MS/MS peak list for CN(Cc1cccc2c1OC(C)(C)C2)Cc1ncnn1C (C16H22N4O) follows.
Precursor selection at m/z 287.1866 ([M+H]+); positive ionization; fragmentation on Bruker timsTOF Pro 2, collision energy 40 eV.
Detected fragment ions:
strong (>30%): 161.0968 [C11H13O+] 119.0498 [C8H7O+]
medium (5-30%): 133.1020 [C10H13+] 105.0705 [C8H9+] 91.0547 [C7H7+]
weak (<5%): 146.0723 143.0857 [C11H11+] 133.0653 [C9H9O+]
Ion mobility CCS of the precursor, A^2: 166.8
